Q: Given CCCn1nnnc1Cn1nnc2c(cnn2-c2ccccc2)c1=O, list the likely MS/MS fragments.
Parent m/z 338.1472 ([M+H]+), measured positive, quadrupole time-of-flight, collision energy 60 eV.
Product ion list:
over 30%:
77.039 [C6H5+] / 89.039 / 113.039 / 116.050
5 to 30%:
102.034 / 104.050 / 114.034 / 115.055 / 129.045 / 141.045 / 142.053 / 143.037
Ion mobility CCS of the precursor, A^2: 181.1
